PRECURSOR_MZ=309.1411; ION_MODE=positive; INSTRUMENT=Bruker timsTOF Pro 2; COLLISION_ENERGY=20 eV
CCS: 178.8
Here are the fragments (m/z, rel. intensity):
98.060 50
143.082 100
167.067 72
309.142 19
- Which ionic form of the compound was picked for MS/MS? [M+H]+
- Which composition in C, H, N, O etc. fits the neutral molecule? C16H18F2N2O2
- Which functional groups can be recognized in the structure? amide; lactam; benzene ring; aryl fluoride
- SMILES: O=C1CCCC(C(=O)NC2CCCc3c(F)cc(F)cc32)N1
- Which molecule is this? (2R)-N-[(1R)-5,7-difluoro-1,2,3,4-tetrahydronaphthalen-1-yl]-6-oxopiperidine-2-carboxamide
